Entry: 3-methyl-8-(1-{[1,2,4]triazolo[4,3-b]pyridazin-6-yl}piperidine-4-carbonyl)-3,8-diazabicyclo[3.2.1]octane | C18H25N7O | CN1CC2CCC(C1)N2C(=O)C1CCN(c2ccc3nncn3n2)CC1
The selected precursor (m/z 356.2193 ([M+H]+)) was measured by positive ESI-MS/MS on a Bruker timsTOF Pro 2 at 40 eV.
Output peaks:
strong (>30%): 127.1224 [C7H15N2+] 148.0636 [C6H6N5+] 202.1092 [C10H12N5+] 230.1049 [C11H12N5O+] 256.1583 356.2189 [C18H26N7O+]
medium (5-30%): 94.0666 [C6H8N+] 125.1085 [C7H13N2+] 174.0754 [C8H8N5+] 186.0785 [C9H8N5+] 212.0918 [C11H10N5+]
Collision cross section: 199.1
